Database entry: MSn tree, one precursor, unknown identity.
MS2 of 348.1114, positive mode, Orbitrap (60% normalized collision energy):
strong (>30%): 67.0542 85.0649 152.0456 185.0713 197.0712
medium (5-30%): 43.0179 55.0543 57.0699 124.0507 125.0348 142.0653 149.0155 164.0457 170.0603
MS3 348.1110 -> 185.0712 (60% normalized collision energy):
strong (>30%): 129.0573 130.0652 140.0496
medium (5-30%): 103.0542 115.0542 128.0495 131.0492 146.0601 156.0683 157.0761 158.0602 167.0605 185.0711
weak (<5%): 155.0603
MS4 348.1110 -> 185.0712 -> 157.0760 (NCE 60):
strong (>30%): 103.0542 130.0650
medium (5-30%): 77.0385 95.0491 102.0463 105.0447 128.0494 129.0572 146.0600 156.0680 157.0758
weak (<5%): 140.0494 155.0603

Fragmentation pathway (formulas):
C17H19ClN3O3+ -(C6H10ClNO2)-> C11H9N2O+ -(CO)-> C10H9N2+
Identify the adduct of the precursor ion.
[M+H]+
What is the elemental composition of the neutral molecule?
C17H18ClN3O3
Structure, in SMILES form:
O=C1NC2=C(C(=O)N(CC3CCCO3)C2)C(c2ccccc2Cl)N1
